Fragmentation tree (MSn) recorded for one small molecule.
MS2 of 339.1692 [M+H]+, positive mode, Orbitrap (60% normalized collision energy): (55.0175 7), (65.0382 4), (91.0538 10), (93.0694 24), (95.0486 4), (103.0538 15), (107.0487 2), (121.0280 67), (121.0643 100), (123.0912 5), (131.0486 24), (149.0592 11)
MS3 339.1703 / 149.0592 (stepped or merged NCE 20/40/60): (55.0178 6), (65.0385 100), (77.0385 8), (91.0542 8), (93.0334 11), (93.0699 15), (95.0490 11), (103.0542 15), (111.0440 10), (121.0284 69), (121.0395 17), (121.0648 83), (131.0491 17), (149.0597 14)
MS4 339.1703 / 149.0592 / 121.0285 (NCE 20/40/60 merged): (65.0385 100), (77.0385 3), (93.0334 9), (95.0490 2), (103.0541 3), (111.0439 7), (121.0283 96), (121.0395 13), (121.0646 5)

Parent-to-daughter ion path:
C20H23N2O3+, minus C11H14N2O gives C9H9O2+, minus C2H4 gives C7H5O2+
Formula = C20H22N2O3
Name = N-{3-[(cyclopropylcarbonyl)amino]-2-methylphenyl}-2-ethoxybenzamide
Smiles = C1(C(=O)Nc2cccc(NC(=O)c3ccccc3OCC)c2C)CC1
